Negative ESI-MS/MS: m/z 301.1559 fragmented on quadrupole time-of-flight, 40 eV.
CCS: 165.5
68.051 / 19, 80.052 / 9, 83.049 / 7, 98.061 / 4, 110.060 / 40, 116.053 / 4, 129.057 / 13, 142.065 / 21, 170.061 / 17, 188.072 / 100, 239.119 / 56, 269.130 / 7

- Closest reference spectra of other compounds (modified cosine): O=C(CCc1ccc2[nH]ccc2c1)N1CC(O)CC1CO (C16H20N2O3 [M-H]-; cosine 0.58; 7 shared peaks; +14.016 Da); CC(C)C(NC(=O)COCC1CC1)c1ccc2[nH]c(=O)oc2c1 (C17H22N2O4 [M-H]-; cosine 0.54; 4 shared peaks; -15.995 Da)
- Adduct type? [M-H]-
- What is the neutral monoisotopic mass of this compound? 302.1630
- Give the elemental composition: C17H22N2O3
- Write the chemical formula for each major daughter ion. 239.119 C15H15N2O-; 170.061 C11H8NO-; 142.065 C10H8N-; 110.060 C6H8NO-; 68.051 C4H6N-
- RDBE: 8
- Please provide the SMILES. COC1CC(CO)N(C(=O)CCc2ccc3[nH]ccc3c2)C1
